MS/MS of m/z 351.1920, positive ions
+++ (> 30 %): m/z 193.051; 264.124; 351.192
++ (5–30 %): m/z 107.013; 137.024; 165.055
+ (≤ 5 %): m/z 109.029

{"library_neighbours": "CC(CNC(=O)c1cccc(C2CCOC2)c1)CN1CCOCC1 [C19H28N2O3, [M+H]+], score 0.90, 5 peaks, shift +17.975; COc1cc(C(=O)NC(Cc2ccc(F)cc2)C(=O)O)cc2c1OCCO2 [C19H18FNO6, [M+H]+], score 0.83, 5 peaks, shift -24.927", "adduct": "[M+H]+", "neutral_mass": "350.1842", "formula": "C18H26N2O5", "precursor_ion": "C18H27N2O5+", "groups": "amide; methoxy; tertiary amine; benzene ring; morpholine", "smiles": "COc1cc(C(=O)NCC(C)(C)N2CCOCC2)cc2c1OCCO2", "name": "8-methoxy-N-[2-methyl-2-(morpholin-4-yl)propyl]-2,3-dihydro-1,4-benzodioxine-6-carboxamide", "instrument": "Bruker timsTOF Pro 2", "collision_energy": "stepped 20/40/60 eV", "ccs": "187.7"}
